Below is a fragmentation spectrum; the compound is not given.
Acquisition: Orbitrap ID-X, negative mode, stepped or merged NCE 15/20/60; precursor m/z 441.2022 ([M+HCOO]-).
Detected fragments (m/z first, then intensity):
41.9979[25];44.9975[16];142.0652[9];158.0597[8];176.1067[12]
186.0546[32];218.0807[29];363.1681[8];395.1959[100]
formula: C23H28N2O4
smiles: COC(=O)CNC(=O)C(Cc1ccccc1)NC(=O)c1ccc(C(C)(C)C)cc1
